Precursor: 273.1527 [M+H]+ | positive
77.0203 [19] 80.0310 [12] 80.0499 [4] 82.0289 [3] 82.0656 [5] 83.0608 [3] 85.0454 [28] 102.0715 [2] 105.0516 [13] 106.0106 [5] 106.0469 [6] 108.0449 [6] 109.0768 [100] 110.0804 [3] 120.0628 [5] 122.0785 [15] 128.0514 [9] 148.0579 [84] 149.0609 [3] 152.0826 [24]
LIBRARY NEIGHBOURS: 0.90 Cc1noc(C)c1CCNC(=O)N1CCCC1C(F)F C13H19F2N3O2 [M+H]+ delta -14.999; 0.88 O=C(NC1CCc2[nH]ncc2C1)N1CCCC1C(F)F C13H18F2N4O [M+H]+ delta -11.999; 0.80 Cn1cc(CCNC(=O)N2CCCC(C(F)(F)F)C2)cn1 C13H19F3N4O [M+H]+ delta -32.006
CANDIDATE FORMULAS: C14H22ClFN2 (-0.5 ppm), C12H18F2N4O (+2.0 ppm), C10H23F2N2O2P (-4.0 ppm), C12H21FN4S (-6.1 ppm), C15H17FN4 (+6.2 ppm); 10 CHNOPSFCl formulas within 10 ppm
FORMULA: C12H18F2N4O
SMILES: Cn1cc(CCNC(=O)N2CCCC2C(F)F)cn1
NAME: (2S)-2-(difluoromethyl)-N-[2-(1-methyl-1H-pyrazol-4-yl)ethyl]pyrrolidine-1-carboxamide
INSTRUMENT: Bruker timsTOF Pro 2
COLLISION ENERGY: 40 eV
CCS: 155.4
